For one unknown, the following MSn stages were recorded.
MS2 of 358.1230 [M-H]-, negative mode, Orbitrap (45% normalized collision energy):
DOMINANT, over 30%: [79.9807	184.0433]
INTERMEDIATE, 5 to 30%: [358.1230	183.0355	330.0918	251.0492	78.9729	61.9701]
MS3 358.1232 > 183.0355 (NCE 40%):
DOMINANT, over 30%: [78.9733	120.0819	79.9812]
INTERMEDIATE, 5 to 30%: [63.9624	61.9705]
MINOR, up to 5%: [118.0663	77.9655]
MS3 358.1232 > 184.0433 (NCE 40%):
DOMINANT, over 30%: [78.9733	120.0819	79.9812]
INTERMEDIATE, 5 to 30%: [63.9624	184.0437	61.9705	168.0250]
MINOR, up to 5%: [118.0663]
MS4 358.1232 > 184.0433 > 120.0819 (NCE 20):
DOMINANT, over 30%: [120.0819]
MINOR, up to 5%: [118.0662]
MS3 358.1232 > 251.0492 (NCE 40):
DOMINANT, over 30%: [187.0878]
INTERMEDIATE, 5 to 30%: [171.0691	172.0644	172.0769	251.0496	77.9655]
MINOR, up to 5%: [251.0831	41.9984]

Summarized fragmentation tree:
C18H20N3O3S- -(C10H11N2O)-> C8H9NO2S-
C18H20N3O3S- -(C10H10N2O)-> C8H10NO2S- -(O2S)-> C8H10N-
C18H20N3O3S- -(C7H9N)-> C11H11N2O3S-
1. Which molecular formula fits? C18H21N3O3S
2. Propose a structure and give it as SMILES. Cc1cc(S(N)(=O)=O)cc(C(=O)N2CCCC2c2ccncc2)c1C
3. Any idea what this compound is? 3,4-dimethyl-5-[2-(pyridin-4-yl)pyrrolidine-1-carbonyl]benzene-1-sulfonamide
